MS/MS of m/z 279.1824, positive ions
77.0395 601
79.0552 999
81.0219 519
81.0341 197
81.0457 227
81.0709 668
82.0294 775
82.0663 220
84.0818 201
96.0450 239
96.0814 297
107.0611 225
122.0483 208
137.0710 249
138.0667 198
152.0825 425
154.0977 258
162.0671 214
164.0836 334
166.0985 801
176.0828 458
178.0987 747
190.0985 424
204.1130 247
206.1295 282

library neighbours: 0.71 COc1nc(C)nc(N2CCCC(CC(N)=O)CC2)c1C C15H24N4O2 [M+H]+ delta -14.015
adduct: [M+H]+
neutral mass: 278.1743
candidate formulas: C11H23FN4O3 (-1.1 ppm), C12H27N2O3P (-2.9 ppm), C14H22N4O2 (+3.0 ppm), C14H30OS2 (+4.7 ppm), C9H20F2N8 (-10.0 ppm); 9 CHNOPSFCl formulas within 10 ppm
formula: C14H22N4O2
fragments: 166.0985 C8H12N3O+, 82.0294 C4H4NO+, 79.0552 C6H7+
groups: amide, methoxy, piperidine, pyrimidine
smiles: COc1nc(C)nc(N2CCCC(CC(N)=O)C2)c1C
name: 2-[1-(6-methoxy-2,5-dimethylpyrimidin-4-yl)piperidin-3-yl]acetamide
instrument: Bruker timsTOF Pro 2
collision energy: 60 eV
ccs: 162.4
